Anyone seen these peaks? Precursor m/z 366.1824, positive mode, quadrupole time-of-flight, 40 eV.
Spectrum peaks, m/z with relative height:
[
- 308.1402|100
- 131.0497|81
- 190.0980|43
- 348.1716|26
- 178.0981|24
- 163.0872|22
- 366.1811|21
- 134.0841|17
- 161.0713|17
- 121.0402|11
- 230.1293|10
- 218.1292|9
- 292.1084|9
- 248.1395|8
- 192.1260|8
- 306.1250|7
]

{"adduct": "[M+H]+", "fragments": "348.1716 C21H22N3O2+, 308.1402 C18H18N3O2+, 190.0980 C10H12N3O+, 178.0981 C9H12N3O+, 131.0497 C9H7O+", "formula": "C21H23N3O3", "smiles": "CC1CN(c2ccc(C(=O)NCc3cc4ccccc4o3)cn2)CC(C)O1"}
